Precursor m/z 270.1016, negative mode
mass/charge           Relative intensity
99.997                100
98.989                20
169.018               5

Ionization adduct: [M-H]-
Deduce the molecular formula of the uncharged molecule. C12H18ClN3O2
Annotate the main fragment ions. 169.018 C7H6ClN2O-, 99.997 C4H3ClN-, 98.989 C4H2ClN-
Connectivity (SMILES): CC1COCCN1CCNC(=O)c1cc(Cl)c[nH]1
Can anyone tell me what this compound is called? 4-chloro-N-[2-(3-methylmorpholin-4-yl)ethyl]-1H-pyrrole-2-carboxamide
Which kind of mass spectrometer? Bruker timsTOF Pro 2
Which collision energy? 60 eV
CCS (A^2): 166.0
